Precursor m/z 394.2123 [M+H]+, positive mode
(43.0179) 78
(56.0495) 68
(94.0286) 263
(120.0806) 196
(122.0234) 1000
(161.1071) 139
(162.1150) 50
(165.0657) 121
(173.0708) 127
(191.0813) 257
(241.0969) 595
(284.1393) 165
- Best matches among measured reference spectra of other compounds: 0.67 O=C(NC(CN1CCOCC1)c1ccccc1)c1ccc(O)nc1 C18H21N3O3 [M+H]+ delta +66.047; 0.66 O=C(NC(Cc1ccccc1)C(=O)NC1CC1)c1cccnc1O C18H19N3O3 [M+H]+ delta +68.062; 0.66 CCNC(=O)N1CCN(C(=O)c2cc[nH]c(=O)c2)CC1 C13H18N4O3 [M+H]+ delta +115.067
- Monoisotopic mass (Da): 393.2052
- Candidate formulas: C15H28F5N3O3 (-0.2 ppm), C23H27N3O3 (-0.6 ppm), C14H29FN7O3P (-0.8 ppm), C16H27N9OS (-2.3 ppm), C21H32NO4P (-4.8 ppm); 31 CHNOPSFCl formulas within 5 ppm
- Which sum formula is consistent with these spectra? C23H27N3O3
- What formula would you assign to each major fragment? 284.1393 C16H18N3O2+; 241.0969 C14H13N2O2+; 191.0813 C10H11N2O2+; 173.0708 C10H9N2O+; 161.1071 C10H13N2+; 122.0234 C6H4NO2+; 120.0806 C8H10N+; 94.0286 C5H4NO+
- Which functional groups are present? amide; ketone; aniline nitrogen; benzene ring; pyridine; piperazine
- Structural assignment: n1ccc(C(=O)N2CCN(c3ccc(C(C)=O)cc3)CC2)cc1OC1CCCC1
- Instrument: Orbitrap ID-X
- Which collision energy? 60% (normalized)
